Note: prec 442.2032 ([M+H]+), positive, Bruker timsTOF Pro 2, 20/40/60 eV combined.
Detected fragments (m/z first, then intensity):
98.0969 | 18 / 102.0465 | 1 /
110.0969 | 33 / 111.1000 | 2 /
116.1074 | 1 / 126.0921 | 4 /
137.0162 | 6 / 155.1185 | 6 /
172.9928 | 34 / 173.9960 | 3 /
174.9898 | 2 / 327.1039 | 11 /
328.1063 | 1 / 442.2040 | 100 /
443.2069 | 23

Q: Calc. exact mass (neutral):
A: 441.1950
Q: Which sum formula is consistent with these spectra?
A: C22H33Cl2N3O2
Q: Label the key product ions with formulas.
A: 172.9928 C8H7Cl2+; 110.0969 C7H12N+; 98.0969 C6H12N+
Q: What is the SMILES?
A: CC(NC(=O)C(C)N1CCC(OCCN2CCCC2)CC1)c1ccc(Cl)cc1Cl
Q: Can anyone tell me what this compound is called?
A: N-[1-(2,4-dichlorophenyl)ethyl]-2-{4-[2-(pyrrolidin-1-yl)ethoxy]piperidin-1-yl}propanamide
